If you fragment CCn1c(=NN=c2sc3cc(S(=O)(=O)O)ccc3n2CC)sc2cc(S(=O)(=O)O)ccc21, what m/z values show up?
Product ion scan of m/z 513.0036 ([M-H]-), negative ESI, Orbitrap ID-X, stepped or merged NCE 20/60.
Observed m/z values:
above 30% of base peak: 454.9239	513.0020
5-30%: 212.9551	227.9659	374.9665	390.9619	426.9174	483.9626
below 5%: 213.9630	226.9578	241.9684	241.9942	311.0045	404.0055	455.9304
